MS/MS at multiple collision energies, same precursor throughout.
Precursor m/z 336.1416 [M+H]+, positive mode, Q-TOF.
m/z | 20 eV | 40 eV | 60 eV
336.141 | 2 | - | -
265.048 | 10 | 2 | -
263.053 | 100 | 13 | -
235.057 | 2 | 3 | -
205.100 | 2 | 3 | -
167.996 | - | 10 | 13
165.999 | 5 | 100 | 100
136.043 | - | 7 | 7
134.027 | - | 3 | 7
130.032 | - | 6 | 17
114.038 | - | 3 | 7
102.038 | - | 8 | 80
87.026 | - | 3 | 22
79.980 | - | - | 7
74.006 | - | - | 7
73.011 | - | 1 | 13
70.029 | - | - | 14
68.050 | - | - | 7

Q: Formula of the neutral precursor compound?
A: C13H25N3O3S2
Q: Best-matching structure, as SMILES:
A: CCN(CC)S(=O)(=O)N1CCCC1C(=O)N1CCSCC1
Q: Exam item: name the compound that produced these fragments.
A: N,N-diethyl-2-(thiomorpholine-4-carbonyl)pyrrolidine-1-sulfonamide
